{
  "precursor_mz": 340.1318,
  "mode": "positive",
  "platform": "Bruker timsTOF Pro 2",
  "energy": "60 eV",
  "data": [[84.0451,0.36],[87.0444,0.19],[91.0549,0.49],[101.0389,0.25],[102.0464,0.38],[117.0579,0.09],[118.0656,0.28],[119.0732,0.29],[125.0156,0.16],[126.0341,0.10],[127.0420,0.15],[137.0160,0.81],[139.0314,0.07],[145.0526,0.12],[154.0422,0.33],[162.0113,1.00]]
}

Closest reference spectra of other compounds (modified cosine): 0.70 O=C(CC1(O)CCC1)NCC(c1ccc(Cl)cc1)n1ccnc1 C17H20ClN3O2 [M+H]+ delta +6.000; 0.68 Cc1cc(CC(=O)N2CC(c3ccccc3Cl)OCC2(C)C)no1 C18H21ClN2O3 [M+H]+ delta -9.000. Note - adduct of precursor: [M+H]+. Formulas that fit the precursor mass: C16H14FN7O (+0.4 ppm), C17H22ClNO4 (+2.3 ppm), C12H22ClF4NO3 (+6.2 ppm), C10H19ClFN7O3 (+6.9 ppm); 59 CHNOPSFCl formulas within 10 ppm. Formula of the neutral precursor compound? C17H22ClNO4. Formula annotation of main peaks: 162.0113 C9H5ClN+, 154.0422 C8H9ClN+, 137.0160 C8H6Cl+, 119.0732 C8H9N+, 118.0656 C8H8N+, 102.0464 C8H6+, 91.0549 C7H7+, 84.0451 C4H6NO+. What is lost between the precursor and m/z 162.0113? C8H18O4. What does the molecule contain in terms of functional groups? amide; benzene ring; morpholine; aryl chloride. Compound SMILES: CC1COC(c2ccccc2Cl)CN1C(=O)CC1OCCCO1. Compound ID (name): 1-[2-(2-chlorophenyl)-5-methylmorpholin-4-yl]-2-(1,3-dioxan-2-yl)ethan-1-one.
